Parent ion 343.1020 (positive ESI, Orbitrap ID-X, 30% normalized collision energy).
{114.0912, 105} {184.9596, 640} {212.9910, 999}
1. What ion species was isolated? [M+H]+
2. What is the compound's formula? C15H23BrN2O2
3. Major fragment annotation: 212.9910 C9H10BrO+, 184.9596 C7H6BrO+, 114.0912 C6H12NO+
4. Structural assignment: c1c(CNCCN2CCOCC2)ccc(OCC)c1Br
